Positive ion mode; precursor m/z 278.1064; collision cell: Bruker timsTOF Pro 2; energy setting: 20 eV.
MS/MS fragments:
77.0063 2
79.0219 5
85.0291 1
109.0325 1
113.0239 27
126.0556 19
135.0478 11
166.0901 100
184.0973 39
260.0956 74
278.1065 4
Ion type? [M+H]+
Which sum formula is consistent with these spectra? C11H19NO5S
Which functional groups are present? carboxylic acid; amide; sulfone
Structure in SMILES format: CCS(=O)(=O)CC(C)N(C)C(=O)C1CC1C(=O)O
